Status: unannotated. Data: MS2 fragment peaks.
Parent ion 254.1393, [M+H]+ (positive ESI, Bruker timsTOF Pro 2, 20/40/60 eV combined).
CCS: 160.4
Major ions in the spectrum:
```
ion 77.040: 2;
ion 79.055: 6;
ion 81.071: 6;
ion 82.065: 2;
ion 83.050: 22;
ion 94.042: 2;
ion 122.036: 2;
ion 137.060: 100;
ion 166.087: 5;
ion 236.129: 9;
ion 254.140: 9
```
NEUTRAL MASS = 253.1314
FRAGMENTS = 236.129 C13H18NO3+, 137.060 C8H9O2+, 83.050 C5H7O+, 81.071 C6H9+, 79.055 C6H7+
FORMULA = C13H19NO4
GROUPS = amide; alcohol; furan
SMILES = C1COCC1(O)CNC(=O)c1cc(C)c(CC)o1
NAME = 5-ethyl-N-[(3-hydroxyoxolan-3-yl)methyl]-4-methylfuran-2-carboxamide
